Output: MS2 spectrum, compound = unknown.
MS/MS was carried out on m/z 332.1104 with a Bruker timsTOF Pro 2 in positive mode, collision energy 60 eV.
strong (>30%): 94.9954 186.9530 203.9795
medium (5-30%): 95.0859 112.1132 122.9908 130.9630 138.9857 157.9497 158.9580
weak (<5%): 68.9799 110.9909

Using [M+H]+, the arithmetic 332.1104 - 1.0073 gives 331.1031 Da for M.
Entry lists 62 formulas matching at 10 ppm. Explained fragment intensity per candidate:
C13H19ClFN5S -0.8 ppm, 86%
C11H21ClF2N3O2P +1.0 ppm, 96%
C13H21N3O3S2 +2.1 ppm, 100%
C8H16F3N7O2S -2.1 ppm, 72%
C11H18FN7S2 -5.4 ppm, 84%
Of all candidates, C13H21N3O3S2 explains the product ions best (+2.1 ppm, RDBE 5).
Here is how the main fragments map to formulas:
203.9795 C6H6NO3S2+, loss of C7H16N2
186.9530 C6H3O3S2+, loss of C7H19N3
158.9580 C5H3O2S2+, loss of C8H19N3O
122.9908 C6H3OS+, loss of C7H19N3O2S
112.1132 C7H14N+, loss of C6H8N2O3S2
95.0859 C7H11+, loss of C6H11N3O3S2
94.9954 C5H3S+, loss of C8H19N3O3S
Annotation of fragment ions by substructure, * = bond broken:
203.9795 *C(=O)c1cc(S(N)(=O)=O)c(C)s1
186.9530 *C(=O)c1cc(S(*)(=O)=O)c(C)s1
158.9580 *c1cc(S(*)(=O)=O)c(C)s1
122.9908 *C(=O)c1cc(*)c(C)s1
Structure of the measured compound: 5-[2-(aminomethyl)-3-methylpiperidine-1-carbonyl]-2-methylthiophene-3-sulfonamide, C13H21N3O3S2, Cc1sc(C(=O)N2CCCC(C)C2CN)cc1S(N)(=O)=O.
